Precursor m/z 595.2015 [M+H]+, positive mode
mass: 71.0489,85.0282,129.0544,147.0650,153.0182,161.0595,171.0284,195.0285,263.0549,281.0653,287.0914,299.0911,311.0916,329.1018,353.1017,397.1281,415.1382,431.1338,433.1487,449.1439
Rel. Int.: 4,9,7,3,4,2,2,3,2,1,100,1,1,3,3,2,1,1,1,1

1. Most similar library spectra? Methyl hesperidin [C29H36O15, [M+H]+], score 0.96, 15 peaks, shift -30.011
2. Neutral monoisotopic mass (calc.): 594.1949
3. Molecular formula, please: C28H34O14
4. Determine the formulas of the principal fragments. 329.1018 C18H17O6+; 287.0914 C16H15O5+; 153.0182 C7H5O4+; 147.0650 C6H11O4+; 129.0544 C6H9O3+; 85.0282 C4H5O2+; 71.0489 C4H7O+
5. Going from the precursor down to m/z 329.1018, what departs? C10H18O8
6. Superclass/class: Phenylpropanoids and polyketides > Flavonoids
7. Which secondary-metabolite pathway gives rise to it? Shikimates and Phenylpropanoids / Flavonoids
8. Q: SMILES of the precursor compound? COc1ccc(C2CC(=O)c3c(O)cc(OC4OC(CO)C(O)C(O)C4OC4OC(C)C(O)C(O)C4O)cc3O2)cc1
9. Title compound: Poncirin
10. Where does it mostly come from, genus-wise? Citrus
11. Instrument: Orbitrap ID-X
12. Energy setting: NCE 20%
